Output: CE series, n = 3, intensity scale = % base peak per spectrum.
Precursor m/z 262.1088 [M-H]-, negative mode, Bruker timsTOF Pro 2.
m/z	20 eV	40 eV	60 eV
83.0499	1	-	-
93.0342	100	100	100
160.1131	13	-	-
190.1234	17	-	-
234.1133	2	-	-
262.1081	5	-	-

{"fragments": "190.1234 C12H16NO-, 160.1131 C11H14N-, 93.0342 C6H5O-", "formula": "C14H17NO4", "smiles": "C(Oc1ccccc1)C1CCCN(C(=O)C(=O)O)C1"}
